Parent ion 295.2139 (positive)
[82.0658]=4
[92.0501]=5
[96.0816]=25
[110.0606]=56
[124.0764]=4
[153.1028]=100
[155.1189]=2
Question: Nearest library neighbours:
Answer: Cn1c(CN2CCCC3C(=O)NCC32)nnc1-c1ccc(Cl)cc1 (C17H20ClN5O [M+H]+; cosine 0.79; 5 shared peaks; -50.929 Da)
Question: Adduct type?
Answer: [M+H]+
Question: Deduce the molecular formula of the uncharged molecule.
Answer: C15H26N4O2
Question: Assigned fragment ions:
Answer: 153.1028 C8H13N2O+; 124.0764 C7H10NO+; 110.0606 C6H8NO+; 96.0816 C6H10N+; 92.0501 C6H6N+; 82.0658 C5H8N+
Question: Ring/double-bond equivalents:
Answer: 5
Question: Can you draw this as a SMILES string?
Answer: CN1CCN(C(=O)CCN2CCC3(CNC(=O)C3)C2)CC1
Question: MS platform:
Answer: Bruker timsTOF Pro 2
Question: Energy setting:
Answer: 40 eV
Question: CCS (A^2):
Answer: 177.0
